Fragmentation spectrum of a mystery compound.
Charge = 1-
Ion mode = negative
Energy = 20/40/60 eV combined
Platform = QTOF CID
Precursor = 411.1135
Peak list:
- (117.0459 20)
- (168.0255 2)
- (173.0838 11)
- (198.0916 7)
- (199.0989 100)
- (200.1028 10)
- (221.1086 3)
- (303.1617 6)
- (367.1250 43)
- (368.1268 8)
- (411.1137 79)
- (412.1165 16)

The [M-H]- assignment implies a neutral mass of 411.1135 + 1.0073 = 412.1208 Da.
Searched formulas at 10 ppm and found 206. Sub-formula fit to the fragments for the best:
C11H22FN8O4PS +0.3 ppm, 90%
C20H20N4O4S +0.6 ppm, 90%
C18H28ClF2O2PS +0.9 ppm, 90%
Parsimony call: C20H20N4O4S (+0.6 ppm, RDBE 13) beats C11H22FN8O4PS, which covers the fragments equally but needs more heteroatom kinds.
Annotated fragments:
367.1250 C19H19N4O2S-, loss of carbon dioxide (CO2)
199.0989 C11H11N4-, loss of C9H8O4S
173.0838 C9H9N4-, loss of C11H10O4S
Fragment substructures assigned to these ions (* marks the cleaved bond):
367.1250 *c1cc(C)c(C)c(S(=O)(=O)Nc2cccc(-c3nnc4n3CCC4)c2)c1
199.0989 *Nc1cccc(-c2nnc3n2CCC3)c1
In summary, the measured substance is Cc1cc(C(=O)O)cc(S(=O)(=O)Nc2cccc(-c3nnc4n3CCC4)c2)c1C, of composition C20H20N4O4S.
